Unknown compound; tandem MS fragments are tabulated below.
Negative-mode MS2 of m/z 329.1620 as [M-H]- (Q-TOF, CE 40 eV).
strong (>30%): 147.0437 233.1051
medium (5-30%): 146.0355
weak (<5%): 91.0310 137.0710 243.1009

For [M-H]- the neutral molecule weighs 329.1620 + 1.0073 = 330.1693.
Accurate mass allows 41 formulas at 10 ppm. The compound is C17H22N4O3 (+0.3 ppm, 9 rings plus double bonds).
Main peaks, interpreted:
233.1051 C11H13N4O2-, loss of C6H8O
146.0355 C7H4N3O-, loss of C10H17NO2
The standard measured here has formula C17H22N4O3 and structure CC(c1nc(-c2cc(CN3CCOCC3)c[nH]c2=O)no1)C1CC1.
